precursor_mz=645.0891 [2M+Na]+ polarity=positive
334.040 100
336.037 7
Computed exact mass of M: 311.0495. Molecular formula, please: C13H14ClN3O2S. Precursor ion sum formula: C26H28Cl2N6NaO4S2+. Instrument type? Bruker timsTOF Pro 2. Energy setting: 20/40/60 eV combined. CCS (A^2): 251.9.
